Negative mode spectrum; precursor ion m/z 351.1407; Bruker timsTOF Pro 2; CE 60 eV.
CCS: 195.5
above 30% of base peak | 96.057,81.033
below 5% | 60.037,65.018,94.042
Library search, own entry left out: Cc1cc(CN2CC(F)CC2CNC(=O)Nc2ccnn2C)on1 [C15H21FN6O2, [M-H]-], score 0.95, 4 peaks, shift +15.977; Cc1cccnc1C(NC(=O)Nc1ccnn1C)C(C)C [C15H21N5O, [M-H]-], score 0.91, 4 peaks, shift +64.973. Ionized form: [M-H]-. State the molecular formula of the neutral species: C15H21FN6OS. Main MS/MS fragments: 96.057 C4H6N3-, 60.037 C3H5F-. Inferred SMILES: Cc1nc(CN2CC(F)CC2CNC(=O)Nc2ccnn2C)cs1.
